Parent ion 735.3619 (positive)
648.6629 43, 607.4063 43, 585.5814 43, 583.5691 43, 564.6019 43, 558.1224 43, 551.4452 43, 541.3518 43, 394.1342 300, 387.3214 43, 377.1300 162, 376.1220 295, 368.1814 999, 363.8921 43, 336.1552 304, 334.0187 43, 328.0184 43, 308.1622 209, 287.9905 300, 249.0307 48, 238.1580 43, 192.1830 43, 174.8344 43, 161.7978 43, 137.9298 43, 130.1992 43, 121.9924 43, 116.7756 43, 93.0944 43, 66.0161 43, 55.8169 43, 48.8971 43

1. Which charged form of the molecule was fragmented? [2M+H]+
2. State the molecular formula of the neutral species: C22H25NO4
3. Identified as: methyl 1-[4-(phenoxymethyl)benzamido]cyclohexane-1-carboxylate
4. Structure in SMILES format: COC(=O)C1(NC(=O)c2ccc(COc3ccccc3)cc2)CCCCC1
5. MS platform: Bruker timsTOF Pro 2
6. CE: stepped 20/40/60 eV
